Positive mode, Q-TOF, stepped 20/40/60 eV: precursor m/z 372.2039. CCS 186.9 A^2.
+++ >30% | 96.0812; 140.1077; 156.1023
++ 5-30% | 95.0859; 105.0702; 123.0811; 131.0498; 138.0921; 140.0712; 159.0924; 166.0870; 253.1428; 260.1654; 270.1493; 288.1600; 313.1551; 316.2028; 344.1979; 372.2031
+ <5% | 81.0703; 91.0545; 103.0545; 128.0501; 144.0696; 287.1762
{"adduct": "[M+H]+", "candidate_formulas": "C14H28F3N5OS (-0.1 ppm), C19H25N5O3 (+2.4 ppm), C17H24F3N5O (+9.0 ppm); 49 CHNOPSFCl formulas within 10 ppm", "formula": "C19H25N5O3", "smiles": "Cc1nnnn1C(Cc1ccccc1)C(=O)N1CCCC(CCC(=O)O)C1", "name": "3-{1-[2-(5-methyl-1H-1,2,3,4-tetrazol-1-yl)-3-phenylpropanoyl]piperidin-3-yl}propanoic acid"}
